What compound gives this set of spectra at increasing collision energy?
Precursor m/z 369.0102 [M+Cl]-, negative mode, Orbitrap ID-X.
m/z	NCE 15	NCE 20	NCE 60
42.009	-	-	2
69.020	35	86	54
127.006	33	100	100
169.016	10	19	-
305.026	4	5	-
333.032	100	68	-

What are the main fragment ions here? 333.032 C13H10ClN6OS-. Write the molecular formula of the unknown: C13H11ClN6OS. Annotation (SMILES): O=C(CC(c1ccsc1)n1cnnn1)Nc1ccc(Cl)cn1.
